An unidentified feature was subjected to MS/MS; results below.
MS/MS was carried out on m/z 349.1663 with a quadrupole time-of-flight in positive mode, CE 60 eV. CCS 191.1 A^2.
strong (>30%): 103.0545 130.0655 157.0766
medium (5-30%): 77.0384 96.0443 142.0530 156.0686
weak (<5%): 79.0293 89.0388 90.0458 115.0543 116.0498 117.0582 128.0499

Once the [M+H]+ adduct is accounted for, M = 349.1663 - 1.0073 = 348.1590 Da.
Formula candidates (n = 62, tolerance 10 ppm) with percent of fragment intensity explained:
C11H22FN8O2P +0.8 ppm, 98%
C20H20N4O2 +1.1 ppm, 97%
C17H21FN4O3 -2.1 ppm, 97%
C18H25N2O3P -3.6 ppm, 99%
The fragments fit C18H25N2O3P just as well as C20H20N4O2, but the true formula is C20H20N4O2 (+1.1 ppm, RDBE 13).
Explaining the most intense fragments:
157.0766 C10H9N2+, loss of C10H12N2O2
156.0686 C10H8N2+, loss of C10H13N2O2
130.0655 C9H8N+, loss of C11H13N3O2
103.0545 C8H7+, loss of C12H14N4O2
77.0384 C6H5+, loss of C14H16N4O2; phenyl
Candidate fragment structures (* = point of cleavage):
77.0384 *c1ccc(*)cc1
The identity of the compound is c1cncc(OC2CCN(Cc3ccc(Oc4cnccn4)cc3)C2)c1, formula C20H20N4O2.
